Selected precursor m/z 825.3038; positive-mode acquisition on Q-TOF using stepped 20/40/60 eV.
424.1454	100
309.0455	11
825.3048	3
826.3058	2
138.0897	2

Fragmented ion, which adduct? [2M+Na]+
Composition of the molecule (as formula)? C18H22F3N3O4
Substructure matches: lactam; urea; benzene ring; trifluoromethyl
What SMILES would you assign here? CN(C(=O)NC1CCN(c2cccc(OC(F)(F)F)c2)C1=O)C1CCCOC1
Proposed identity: 1-methyl-1-(oxan-3-yl)-3-{2-oxo-1-[3-(trifluoromethoxy)phenyl]pyrrolidin-3-yl}urea
